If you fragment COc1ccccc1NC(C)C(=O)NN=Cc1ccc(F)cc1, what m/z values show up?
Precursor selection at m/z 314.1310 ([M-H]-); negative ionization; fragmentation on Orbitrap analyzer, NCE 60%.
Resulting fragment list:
Tall (over 30%): 41.9980 [CNO-] / 109.0452 / 134.0604 [C8H8NO-]. Medium (5 to 30%): 89.0390 [C7H5-] / 107.0370 [C6H5NO-] / 118.0293 / 135.0357 [C7H4FN2-] / 137.0513 [C7H6FN2-].
